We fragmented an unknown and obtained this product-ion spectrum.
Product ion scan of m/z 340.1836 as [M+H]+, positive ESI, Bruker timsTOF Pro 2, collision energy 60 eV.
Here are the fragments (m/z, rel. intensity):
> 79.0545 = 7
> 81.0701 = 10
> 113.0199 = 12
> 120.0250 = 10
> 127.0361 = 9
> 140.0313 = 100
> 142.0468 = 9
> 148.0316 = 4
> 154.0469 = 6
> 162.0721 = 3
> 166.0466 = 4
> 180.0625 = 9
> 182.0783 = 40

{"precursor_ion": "C17H24F2N3O2+", "fragments": "182.0783 C10H10F2N+, 140.0313 C7H4F2N+, 113.0199 C6H3F2+", "formula": "C17H23F2N3O2", "smiles": "O=C(NCC1CCCC1O)NC1CCN(c2ccc(F)cc2F)C1"}
